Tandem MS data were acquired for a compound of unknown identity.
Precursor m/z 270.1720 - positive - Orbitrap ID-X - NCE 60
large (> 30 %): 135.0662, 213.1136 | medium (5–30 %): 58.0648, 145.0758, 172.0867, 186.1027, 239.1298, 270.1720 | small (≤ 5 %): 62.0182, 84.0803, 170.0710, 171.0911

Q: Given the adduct [M+H]+, what is the neutral mass? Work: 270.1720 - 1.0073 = 269.1647 Da.
5 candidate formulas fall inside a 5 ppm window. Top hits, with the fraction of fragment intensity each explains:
C15H19N5 +2.5 ppm, 98%
C11H24FNO5 +3.2 ppm, 64%
C7H23N7O2S +4.9 ppm, 79%
C15H19N5 is favoured by the fragmentation data (+2.5 ppm; RDBE 9).
Fragment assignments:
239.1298 C14H15N4+, loss of methylamine (CH5N)
213.1136 C12H13N4+, loss of C3H7N
172.0867 C10H10N3+, loss of C5H10N2
135.0662 C6H7N4+, loss of C9H13N
58.0648 C3H8N+, loss of C12H12N4
Structural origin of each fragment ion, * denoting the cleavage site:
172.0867 *c1cc(-c2ccccc2)nc(N)n1
It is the C15H19N5 compound drawn as CN1CCN(c2cc(-c3ccccc3)nc(N)n2)CC1.
Caveat: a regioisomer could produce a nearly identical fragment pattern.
